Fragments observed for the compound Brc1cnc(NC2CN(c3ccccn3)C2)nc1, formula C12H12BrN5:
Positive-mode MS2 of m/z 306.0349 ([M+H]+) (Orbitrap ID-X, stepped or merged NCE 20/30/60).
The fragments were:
Tall (above 30% of base peak) at m/z 133.076 306.035.
Medium (5-30%) at m/z 95.060 96.044 107.060 132.068 134.060 211.982.
Short (below 5%) at m/z 106.065 116.049 174.950 185.966.
